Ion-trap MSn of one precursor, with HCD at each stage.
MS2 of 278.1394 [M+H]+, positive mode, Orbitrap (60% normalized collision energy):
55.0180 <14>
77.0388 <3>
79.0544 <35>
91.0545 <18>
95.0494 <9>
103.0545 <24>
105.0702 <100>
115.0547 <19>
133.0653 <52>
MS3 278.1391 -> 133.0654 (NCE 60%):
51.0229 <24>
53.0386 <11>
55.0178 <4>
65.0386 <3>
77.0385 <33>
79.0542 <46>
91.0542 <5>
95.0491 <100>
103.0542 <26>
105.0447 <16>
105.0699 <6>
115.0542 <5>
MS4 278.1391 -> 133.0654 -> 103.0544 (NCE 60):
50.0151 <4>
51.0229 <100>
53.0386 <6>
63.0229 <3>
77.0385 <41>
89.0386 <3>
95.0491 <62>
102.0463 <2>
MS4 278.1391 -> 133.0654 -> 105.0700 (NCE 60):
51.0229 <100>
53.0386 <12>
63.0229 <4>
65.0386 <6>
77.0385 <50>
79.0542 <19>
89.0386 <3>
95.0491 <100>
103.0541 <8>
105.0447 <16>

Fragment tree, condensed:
C15H20NO4+ -(C6H11NO3)-> C9H9O+ -(CH2O)-> C8H7+
C15H20NO4+ -(C6H11NO3)-> C9H9O+ -(CO)-> C8H9+
- Give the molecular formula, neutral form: C15H19NO4
- Give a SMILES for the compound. CCc1ccccc1C(=O)N1CCC(OC)(C(=O)O)C1
- Identify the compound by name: 1-(2-ethylbenzoyl)-3-methoxypyrrolidine-3-carboxylic acid
